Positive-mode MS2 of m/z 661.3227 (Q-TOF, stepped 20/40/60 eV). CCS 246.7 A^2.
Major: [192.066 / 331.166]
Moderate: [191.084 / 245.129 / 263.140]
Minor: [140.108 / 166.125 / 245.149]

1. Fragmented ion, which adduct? [2M+H]+
2. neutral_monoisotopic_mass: 330.1580
3. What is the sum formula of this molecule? C18H22N2O4
4. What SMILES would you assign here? CC1(C)CN(C(=O)C2CC2)CCN1C(=O)c1cccc(C(=O)O)c1
5. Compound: 3-(4-cyclopropanecarbonyl-2,2-dimethylpiperazine-1-carbonyl)benzoic acid
